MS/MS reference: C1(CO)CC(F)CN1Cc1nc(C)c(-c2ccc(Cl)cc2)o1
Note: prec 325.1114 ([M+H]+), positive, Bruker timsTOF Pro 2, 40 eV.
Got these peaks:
Strong (above 30% of base peak): m/z 137.016
Medium (5-30%): m/z 102.046	132.082 [C6H11FNO+]
Weak (below 5%): m/z 101.039	206.037 [C11H9ClNO+]
